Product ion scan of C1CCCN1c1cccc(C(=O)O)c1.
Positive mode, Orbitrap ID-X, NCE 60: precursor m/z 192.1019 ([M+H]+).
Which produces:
[65.0385,15] / [79.0541,17] C6H7+ / [95.0491,17] C6H7O+ / [104.0494,22] C7H6N+ / [106.0651,13] C7H8N+ / [118.0651,14] C8H8N+ / [132.0445,8] C8H6NO+ / [150.0550,100] C8H8NO2+
